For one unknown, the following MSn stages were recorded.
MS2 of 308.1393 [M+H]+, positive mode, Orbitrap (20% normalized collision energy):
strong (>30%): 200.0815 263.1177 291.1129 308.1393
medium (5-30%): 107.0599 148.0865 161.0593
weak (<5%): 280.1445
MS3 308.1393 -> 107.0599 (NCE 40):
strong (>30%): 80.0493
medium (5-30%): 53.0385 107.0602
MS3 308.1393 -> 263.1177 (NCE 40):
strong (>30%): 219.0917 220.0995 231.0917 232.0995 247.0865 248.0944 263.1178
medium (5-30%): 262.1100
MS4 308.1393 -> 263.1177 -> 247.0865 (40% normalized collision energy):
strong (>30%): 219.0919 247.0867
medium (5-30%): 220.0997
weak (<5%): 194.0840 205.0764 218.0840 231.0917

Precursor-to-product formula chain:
C18H18N3O2+ -(C12H11NO2)-> C6H7N2+
C18H18N3O2+ -(CH3NO)-> C17H15N2O+ -(CH4)-> C16H11N2O+
1. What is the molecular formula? C18H17N3O2
2. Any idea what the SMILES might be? COc1ccc(C2Nc3ccccc3NC3=C2C(=O)NC3)cc1
